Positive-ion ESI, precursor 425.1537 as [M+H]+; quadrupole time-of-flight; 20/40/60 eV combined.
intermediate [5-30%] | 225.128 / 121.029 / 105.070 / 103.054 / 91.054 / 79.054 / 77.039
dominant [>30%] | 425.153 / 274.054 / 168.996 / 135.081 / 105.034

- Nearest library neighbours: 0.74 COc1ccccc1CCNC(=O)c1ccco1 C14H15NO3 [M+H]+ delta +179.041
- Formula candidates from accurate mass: C15H24Cl2F2N8 (-1.1 ppm), C23H24N2O4S (+1.8 ppm), C12H24N8O7S (-5.8 ppm); 210 CHNOPSFCl formulas within 10 ppm
- Elemental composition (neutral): C23H24N2O4S
- Are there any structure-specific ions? 105.034 = benzoyl, 91.054 = benzyl/tropylium, 77.039 = phenyl
- What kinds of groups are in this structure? amide; methoxy; sulfonamide; benzene ring
- 2D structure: C(CNC(=O)c1cccc(S(=O)(=O)NCc2ccccc2)c1)c1ccccc1OC
